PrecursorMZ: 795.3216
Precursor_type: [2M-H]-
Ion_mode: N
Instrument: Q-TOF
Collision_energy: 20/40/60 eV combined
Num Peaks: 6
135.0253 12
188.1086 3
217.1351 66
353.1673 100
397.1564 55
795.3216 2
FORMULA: C22H23FN2O4
PRECURSOR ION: C44H45F2N4O8-
SMILES: O=C(NC(C(=O)O)c1ccccc1)C1CCCN(C(=O)Cc2ccc(F)cc2)C1
